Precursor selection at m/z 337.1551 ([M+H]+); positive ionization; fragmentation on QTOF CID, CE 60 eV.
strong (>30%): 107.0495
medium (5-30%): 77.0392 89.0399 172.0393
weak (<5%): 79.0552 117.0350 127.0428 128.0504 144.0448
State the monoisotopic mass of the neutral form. 336.1474. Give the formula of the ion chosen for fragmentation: C20H21N2O3+. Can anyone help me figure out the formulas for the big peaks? 172.0393 C10H6NO2+, 144.0448 C9H6NO+, 107.0495 C7H7O+, 89.0399 C7H5+, 77.0392 C6H5+. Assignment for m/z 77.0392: C6H5+. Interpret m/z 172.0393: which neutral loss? C10H15NO. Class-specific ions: 107.0495 = hydroxybenzyl; 77.0392 = phenyl. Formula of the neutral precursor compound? C20H20N2O3. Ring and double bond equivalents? 12. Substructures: amide, benzene ring, pyridine. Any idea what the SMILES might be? CCCOc1ccc(CNC(=O)c2c[nH]c(=O)c3ccccc23)cc1.
